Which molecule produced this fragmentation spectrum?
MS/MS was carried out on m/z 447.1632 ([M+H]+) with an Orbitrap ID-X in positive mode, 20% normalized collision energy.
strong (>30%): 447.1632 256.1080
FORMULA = C22H21F3N4O3
SMILES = COc1ccc(C(F)(F)F)cc1NC(=O)C1CCCN(c2ccc(-c3ccco3)nn2)C1
